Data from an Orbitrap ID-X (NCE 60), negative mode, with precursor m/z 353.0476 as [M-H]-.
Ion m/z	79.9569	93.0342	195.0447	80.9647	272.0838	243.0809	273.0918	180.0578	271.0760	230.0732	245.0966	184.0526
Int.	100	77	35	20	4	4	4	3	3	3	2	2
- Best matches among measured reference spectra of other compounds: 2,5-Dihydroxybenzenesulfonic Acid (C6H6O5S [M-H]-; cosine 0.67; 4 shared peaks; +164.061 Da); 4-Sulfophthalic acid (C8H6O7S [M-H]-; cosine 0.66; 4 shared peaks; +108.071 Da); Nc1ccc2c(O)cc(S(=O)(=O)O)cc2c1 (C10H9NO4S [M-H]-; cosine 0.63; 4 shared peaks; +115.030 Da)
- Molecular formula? C19H14O5S
- Structure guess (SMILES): O=C1C=CC(=C(c2ccc(O)cc2)c2ccccc2S(=O)(=O)O)C=C1
